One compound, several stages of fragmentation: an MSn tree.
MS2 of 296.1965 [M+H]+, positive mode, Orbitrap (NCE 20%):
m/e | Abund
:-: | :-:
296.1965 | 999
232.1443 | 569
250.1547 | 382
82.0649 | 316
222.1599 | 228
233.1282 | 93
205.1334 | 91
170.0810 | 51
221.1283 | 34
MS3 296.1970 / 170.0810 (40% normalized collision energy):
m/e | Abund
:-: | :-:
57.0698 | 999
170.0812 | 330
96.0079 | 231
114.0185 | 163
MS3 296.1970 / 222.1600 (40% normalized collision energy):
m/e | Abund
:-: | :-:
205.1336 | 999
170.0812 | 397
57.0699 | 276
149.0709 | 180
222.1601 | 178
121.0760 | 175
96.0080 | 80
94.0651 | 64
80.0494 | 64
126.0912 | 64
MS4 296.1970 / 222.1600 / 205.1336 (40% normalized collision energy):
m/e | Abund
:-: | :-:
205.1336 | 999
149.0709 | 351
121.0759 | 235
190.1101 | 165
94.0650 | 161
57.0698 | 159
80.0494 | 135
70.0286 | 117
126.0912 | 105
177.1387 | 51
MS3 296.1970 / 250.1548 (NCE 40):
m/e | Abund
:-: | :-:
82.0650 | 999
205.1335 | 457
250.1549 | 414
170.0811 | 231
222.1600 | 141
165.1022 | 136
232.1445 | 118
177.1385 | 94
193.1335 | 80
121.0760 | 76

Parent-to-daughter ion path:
C15H26N3O3+, minus C3H6O2 gives C12H20N3O+, minus H3N gives C12H17N2O+
C15H26N3O3+, minus C2H6O gives C13H20N3O2+
{"formula": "C15H25N3O3", "smiles": "CCOC1CN(C(=O)c2coc(C(C)(C)C)n2)CC1CN"}
